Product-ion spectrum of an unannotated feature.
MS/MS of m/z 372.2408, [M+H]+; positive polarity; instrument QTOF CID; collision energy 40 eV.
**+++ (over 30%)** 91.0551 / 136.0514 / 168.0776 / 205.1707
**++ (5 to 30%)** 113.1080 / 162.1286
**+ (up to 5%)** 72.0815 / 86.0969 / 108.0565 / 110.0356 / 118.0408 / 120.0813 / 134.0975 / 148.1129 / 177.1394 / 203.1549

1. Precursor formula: C20H30N5O2+
2. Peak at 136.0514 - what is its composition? C6H6N3O+
3. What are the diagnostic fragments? 91.0551 = benzyl/tropylium
4. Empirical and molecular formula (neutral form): C20H29N5O2
5. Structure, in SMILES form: COCCn1ccc(NC(=O)N2CCCN(Cc3ccccc3)CC2C)n1
